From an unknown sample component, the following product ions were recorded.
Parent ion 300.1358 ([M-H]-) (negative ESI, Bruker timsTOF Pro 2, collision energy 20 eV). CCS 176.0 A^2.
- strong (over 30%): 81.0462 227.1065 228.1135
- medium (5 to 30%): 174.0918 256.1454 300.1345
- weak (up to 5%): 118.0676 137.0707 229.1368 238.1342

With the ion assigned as [M-H]-, the free molecule has mass 300.1358 + 1.0073 = 301.1431.
Of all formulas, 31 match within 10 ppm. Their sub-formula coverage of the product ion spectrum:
C16H19N3O3 +1.4 ppm, 99%
C14H24NO4P -4.0 ppm, 99%
C10H20N7O2P +4.9 ppm, 98%
Rather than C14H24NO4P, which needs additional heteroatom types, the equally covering C16H19N3O3 is selected (+1.4 ppm, RDBE 9).
Consistent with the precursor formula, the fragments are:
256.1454 C15H18N3O-, loss of carbon dioxide (CO2)
238.1342 C15H16N3-, loss of CH2O3
228.1135 C13H14N3O-, loss of C3H4O2
174.0918 C11H12NO-, loss of C5H6N2O2
137.0707 C7H9N2O-, loss of C9H9NO2
118.0676 C8H8N-, loss of C8H10N2O3
81.0462 C4H5N2-, loss of C12H13NO3
Our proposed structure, CCN(Cc1ccc(C)cc1)C(=O)c1c(C(=O)O)cnn1C, matches the formula C16H19N3O3.
